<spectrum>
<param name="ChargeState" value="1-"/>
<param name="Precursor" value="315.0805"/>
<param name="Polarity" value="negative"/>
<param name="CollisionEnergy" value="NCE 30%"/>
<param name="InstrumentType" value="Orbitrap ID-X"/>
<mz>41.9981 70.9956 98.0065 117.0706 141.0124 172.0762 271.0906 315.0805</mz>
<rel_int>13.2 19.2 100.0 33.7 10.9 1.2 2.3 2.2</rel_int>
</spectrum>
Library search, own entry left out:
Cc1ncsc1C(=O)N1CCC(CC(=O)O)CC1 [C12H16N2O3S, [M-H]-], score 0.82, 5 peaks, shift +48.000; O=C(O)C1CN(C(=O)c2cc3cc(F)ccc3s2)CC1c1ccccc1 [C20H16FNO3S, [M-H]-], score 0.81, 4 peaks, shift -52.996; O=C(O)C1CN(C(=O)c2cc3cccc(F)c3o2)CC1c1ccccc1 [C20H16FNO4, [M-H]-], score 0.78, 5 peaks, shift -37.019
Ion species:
[M-H]-
Q: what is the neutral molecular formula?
C16H16N2O3S
Which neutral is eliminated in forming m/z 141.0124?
C11H10O2
Which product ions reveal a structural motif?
41.9981 = cyanate
Which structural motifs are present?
carboxylic acid; amide; benzene ring; pyrrolidine; thiazole
Which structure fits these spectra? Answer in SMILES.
Cc1ncsc1C(=O)N1CC(C(=O)O)C(c2ccccc2)C1
